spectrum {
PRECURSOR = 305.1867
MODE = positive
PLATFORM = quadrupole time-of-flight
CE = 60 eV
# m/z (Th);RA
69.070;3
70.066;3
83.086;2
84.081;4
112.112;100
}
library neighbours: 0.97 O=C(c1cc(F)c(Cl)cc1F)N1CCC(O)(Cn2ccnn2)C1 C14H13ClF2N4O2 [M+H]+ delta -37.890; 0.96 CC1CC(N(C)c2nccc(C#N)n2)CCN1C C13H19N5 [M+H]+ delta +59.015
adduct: [M+H]+
formula: C17H24N2O3
precursor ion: C17H25N2O3+
groups: ester; amide; methoxy; tertiary amine; benzene ring
smiles: COC(=O)c1ccc(C)c(NC(=O)CN2CCCCCC2)c1
